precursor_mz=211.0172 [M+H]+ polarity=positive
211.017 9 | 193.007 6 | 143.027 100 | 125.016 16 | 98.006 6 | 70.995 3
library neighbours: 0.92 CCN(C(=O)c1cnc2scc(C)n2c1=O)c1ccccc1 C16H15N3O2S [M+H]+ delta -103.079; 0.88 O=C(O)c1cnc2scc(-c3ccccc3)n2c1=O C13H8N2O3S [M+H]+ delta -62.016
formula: C8H6N2O3S
neutral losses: H2O (water) to 193.007
smiles: Cc1csc2ncc(C(=O)O)c(=O)n12
instrument: Orbitrap ID-X
collision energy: NCE 45
